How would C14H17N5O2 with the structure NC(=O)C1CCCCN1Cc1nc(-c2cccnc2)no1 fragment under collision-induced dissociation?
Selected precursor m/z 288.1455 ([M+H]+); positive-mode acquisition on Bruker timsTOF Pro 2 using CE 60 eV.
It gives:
78.0342 4 C5H4N+
82.0661 2 C5H8N+
84.0810 100 C5H10N+
96.0810 5 C6H10N+
105.0449 19
121.0393 4 C6H5N2O+
CCS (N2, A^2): 170.0
